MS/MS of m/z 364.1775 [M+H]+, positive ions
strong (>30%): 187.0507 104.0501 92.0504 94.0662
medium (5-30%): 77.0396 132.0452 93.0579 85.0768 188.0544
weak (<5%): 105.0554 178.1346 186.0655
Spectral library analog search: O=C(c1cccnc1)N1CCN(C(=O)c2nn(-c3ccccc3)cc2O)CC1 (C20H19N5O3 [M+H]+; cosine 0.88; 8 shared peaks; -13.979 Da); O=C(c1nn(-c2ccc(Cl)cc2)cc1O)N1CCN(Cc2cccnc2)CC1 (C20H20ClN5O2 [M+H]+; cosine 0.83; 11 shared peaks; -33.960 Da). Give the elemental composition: C20H21N5O2. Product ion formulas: 187.0507 C10H7N2O2+; 104.0501 C7H6N+; 92.0504 C6H6N+. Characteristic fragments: 77.0396 = phenyl. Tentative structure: O=C(c1nn(-c2ccccc2)cc1O)N1CCN(Cc2cccnc2)CC1. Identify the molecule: 1-phenyl-3-{4-[(pyridin-3-yl)methyl]piperazine-1-carbonyl}-1H-pyrazol-4-ol. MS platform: Bruker timsTOF Pro 2. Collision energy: 60 eV. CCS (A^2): 185.6.
